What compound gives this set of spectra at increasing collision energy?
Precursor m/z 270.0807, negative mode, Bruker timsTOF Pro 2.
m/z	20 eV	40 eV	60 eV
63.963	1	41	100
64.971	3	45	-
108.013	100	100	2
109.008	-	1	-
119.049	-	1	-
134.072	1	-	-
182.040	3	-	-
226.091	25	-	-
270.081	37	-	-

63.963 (O2S-) becomes the base peak at high energy, while 108.013 (C2H6NO2S-) holds that role at low energy.
1. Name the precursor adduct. [M-H]-
2. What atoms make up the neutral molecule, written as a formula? C12H17NO4S
3. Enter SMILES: CC(C)c1ccc(C(=O)O)cc1S(=O)(=O)N(C)C
